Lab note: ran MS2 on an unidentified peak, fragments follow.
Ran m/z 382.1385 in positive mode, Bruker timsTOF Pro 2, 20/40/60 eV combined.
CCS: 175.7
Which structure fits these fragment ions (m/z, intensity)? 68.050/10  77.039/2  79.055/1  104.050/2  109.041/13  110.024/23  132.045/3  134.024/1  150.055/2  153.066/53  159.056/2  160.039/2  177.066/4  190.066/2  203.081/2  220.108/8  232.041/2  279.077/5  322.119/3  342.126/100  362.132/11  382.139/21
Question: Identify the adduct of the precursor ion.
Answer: [M+H]+
Question: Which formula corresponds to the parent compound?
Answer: C18H18F3N3O3
Question: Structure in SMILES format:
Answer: O=C(NCCOc1ccc(C(F)(F)F)cc1)c1ncoc1C1C2CNC1C2
